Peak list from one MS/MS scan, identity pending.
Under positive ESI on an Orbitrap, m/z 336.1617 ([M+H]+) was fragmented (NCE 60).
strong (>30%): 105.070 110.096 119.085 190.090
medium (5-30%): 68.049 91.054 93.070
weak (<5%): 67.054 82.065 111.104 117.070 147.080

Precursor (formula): C18H26NO3S+. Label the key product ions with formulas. 190.090 C8H16NO2S+; 119.085 C9H11+; 110.096 C7H12N+; 105.070 C8H9+; 93.070 C7H9+; 91.054 C7H7+; 68.049 C4H6N+; 67.054 C5H7+. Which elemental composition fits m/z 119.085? C9H11+. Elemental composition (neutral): C18H25NO3S. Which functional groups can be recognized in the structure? amide; benzene ring; piperidine; pyrrolidine. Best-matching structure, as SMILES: C1(S(C)(=O)=O)CC2CCC(C1)N2C(=O)CCc1ccccc1C.
